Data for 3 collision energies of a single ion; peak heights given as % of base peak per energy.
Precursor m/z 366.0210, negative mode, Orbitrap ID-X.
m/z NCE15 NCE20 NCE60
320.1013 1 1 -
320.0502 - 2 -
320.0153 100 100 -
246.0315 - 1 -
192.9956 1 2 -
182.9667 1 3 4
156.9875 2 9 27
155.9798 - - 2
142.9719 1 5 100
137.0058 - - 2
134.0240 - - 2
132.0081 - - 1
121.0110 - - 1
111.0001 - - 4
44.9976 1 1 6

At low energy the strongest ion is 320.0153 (C15H11ClNO3S-), but at high energy 142.9719 (C6H4ClS-) outgrows it.
1. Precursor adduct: [M+HCOO]-
2. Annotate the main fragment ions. 320.0153 C15H11ClNO3S-; 156.9875 C7H6ClS-; 142.9719 C6H4ClS-
3. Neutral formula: C15H12ClNO3S
4. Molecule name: N-(1,3-benzodioxol-5-yl)-2-[(4-chlorophenyl)sulfanyl]acetamide
5. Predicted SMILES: O=C(CSc1ccc(Cl)cc1)Nc1ccc2c(c1)OCO2
